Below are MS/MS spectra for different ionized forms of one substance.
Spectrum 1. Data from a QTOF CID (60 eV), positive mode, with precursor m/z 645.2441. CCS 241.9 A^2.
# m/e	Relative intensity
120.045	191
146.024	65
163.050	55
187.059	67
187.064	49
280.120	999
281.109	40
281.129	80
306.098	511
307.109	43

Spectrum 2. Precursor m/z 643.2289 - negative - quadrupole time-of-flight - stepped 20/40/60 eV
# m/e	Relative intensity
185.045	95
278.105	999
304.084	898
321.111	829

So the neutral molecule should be 322.1184 from 645.2441 as [2M+H]+; 322.1181 from 643.2289 as [2M-H]-.
{"formula": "C16H14N6O2", "fragments": "from the [2M+H]+ precursor, 306.098 C16H12N5O2+; 280.120 C15H14N5O+; 163.050 C8H7N2O2+; 146.024 C8H4NO2+; 120.045 C7H6NO+", "smiles": "n1nc[nH]c1-c1cccc(NC(=O)c2cccc(NC(N)=O)c2)c1"}
